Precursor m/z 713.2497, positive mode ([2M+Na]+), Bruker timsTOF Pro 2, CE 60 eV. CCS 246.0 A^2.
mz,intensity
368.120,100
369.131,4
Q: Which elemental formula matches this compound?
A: C15H18F3N3O3
Q: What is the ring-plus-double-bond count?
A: 7
